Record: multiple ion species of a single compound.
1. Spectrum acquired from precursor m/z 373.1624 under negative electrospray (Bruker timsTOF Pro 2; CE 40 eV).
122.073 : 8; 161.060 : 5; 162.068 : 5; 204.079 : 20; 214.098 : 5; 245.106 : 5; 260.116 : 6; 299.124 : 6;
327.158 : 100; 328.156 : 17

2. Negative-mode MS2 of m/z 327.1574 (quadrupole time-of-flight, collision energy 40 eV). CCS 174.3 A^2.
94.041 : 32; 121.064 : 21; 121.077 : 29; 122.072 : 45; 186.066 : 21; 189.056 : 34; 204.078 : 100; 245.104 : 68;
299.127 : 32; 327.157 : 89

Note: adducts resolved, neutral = 328.1642 from 373.1624 as [M+HCOO]-, 328.1647 from 327.1574 as [M-H]-.
- Assigned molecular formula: C16H20N6O2
- Peak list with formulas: from the [M-H]- precursor, 299.127 C14H15N6O2-, 245.104 C12H13N4O2-, 204.078 C10H10N3O2-, 122.072 C6H8N3-, 94.041 C4H4N3-
- What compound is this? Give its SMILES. CN1C(=O)CC(C(=O)N2CCCc3n[nH]cc32)C1c1nccn1C
